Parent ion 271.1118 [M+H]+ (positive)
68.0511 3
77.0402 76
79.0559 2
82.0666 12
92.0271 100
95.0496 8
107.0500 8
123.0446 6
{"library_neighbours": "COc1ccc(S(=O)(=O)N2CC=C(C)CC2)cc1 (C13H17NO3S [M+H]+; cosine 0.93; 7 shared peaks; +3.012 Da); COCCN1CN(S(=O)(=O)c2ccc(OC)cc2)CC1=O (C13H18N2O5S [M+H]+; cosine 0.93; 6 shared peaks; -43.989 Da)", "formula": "C12H18N2O3S", "fragments": "107.0500 C7H7O+, 95.0496 C6H7O+, 92.0271 C6H4O+, 82.0666 C5H8N+, 77.0402 C6H5+, 68.0511 C4H6N+", "diagnostic_ions": "77.0402 = phenyl", "groups": "methoxy; primary amine; sulfonamide; benzene ring; pyrrolidine", "smiles": "COc1ccc(S(=O)(=O)N2CCC(CN)C2)cc1", "instrument": "Bruker timsTOF Pro 2", "collision_energy": "60 eV", "ccs": "162.5"}
